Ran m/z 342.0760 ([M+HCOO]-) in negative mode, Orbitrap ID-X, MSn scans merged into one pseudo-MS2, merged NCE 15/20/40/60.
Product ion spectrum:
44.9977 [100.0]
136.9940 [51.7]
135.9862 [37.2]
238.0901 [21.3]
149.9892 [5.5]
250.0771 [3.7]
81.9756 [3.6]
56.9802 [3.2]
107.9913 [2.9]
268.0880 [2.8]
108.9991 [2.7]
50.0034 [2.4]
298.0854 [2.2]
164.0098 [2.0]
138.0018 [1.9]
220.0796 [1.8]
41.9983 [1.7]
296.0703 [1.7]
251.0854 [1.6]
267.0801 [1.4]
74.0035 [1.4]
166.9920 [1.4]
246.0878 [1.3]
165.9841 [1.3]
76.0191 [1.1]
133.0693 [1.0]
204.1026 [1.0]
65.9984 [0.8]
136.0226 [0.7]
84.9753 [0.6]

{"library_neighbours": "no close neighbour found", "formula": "C12H15N3O4S", "fragments": "149.9892 C6H2N2OS-; 135.9862 C6H2NOS-; 56.9802 C2HS-", "class": "Organoheterocyclic compounds / Benzoxadiazoles", "smiles": "O=[N+]([O-])c1ccc(SCCCCCCO)c2nonc12", "name": "NBDHEX"}
